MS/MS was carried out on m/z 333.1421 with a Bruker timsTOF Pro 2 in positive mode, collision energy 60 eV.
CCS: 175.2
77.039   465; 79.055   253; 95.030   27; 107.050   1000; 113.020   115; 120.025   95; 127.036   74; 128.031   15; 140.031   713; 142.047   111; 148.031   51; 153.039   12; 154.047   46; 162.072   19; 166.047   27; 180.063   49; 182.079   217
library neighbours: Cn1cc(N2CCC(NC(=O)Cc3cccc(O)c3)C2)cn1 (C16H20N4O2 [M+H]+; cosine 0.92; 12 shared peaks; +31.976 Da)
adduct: [M+H]+
neutral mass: 332.1336
formula: C18H18F2N2O2
fragments: 182.079 C10H10F2N+, 140.031 C7H4F2N+, 107.050 C7H7O+, 79.055 C6H7+, 77.039 C6H5+
rdbe: 10
smiles: O=C(Cc1ccccc1O)NC1CCN(c2ccc(F)cc2F)C1
